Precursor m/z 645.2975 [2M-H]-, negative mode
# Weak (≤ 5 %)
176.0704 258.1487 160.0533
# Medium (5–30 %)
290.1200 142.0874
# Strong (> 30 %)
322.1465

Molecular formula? C17H22FNO4. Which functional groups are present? carboxylic acid; amide; methoxy; benzene ring; piperidine; aryl fluoride. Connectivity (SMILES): C1CN(C(=O)CCc2cccc(OC)c2F)CCC1CC(=O)O. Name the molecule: 2-{1-[3-(2-fluoro-3-methoxyphenyl)propanoyl]piperidin-4-yl}acetic acid. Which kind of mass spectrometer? Bruker timsTOF Pro 2. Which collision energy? stepped 20/40/60 eV. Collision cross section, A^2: 244.1.
